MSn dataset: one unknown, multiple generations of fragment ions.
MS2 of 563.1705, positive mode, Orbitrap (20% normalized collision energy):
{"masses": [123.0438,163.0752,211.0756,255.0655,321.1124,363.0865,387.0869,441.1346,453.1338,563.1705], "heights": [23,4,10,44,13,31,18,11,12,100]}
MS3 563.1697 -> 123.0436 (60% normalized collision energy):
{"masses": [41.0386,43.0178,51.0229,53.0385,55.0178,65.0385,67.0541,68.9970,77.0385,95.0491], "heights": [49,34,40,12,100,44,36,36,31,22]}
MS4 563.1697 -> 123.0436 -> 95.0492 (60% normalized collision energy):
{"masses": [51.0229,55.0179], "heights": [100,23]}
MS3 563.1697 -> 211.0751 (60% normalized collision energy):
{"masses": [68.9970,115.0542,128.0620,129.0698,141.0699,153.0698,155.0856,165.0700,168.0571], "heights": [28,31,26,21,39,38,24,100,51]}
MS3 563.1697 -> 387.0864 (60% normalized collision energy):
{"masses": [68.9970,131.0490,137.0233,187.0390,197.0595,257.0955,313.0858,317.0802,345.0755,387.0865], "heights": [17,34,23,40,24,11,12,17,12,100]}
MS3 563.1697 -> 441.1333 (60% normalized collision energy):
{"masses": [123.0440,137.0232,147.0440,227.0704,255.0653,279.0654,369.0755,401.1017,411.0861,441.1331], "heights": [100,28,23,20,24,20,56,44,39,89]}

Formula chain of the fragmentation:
C34H27O8+ -(C27H20O6)-> C7H7O2+ -(CO)-> C6H7O+
C34H27O8+ -(C20H16O6)-> C14H11O2+
C34H27O8+ -(C11H12O2)-> C23H15O6+
C34H27O8+ -(C7H6O2)-> C27H21O6+
adduct: [M+H]+
formula: C34H26O8
np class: Shikimates and Phenylpropanoids > Isoflavonoids > 2-arylbenzofurans
smiles: c1(O)ccc2cc(-c3cc(O)c4c(c3)OC3(c5ccc(O)cc5O)Oc5cc(O)ccc5C5CC(C)=CC4C53)oc2c1
name: Albanol A
